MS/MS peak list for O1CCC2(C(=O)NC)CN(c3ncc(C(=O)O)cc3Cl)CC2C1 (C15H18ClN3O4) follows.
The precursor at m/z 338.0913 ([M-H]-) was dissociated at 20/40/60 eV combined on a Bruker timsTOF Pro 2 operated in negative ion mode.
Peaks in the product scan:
dominant (over 30%): [294.102; 207.070; 338.092; 201.104]
intermediate (5 to 30%): [258.126; 127.007; 219.070; 154.088]
minor (up to 5%): [124.077; 94.067; 237.080; 171.094]
CCS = 182.5
